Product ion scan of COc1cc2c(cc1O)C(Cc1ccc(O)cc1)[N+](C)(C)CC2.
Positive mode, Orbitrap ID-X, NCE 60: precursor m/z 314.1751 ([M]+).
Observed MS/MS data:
- major (above 30% of base peak): 58.065 [C3H8N+]
- moderate (5-30%): 107.049 [C7H7O+]
- minor (below 5%): 115.054 [C9H7+], 121.064 [C8H9O+], 137.059 [C8H9O2+], 143.049 [C10H7O+]
